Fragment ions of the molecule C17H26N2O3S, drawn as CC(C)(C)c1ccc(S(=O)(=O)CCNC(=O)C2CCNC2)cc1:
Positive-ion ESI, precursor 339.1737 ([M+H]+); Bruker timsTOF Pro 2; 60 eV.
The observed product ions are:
69.034	43
70.066	100
91.055	62
98.060	89
105.070	80
112.076	24
133.102	98
161.107	23
CCS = 189.1
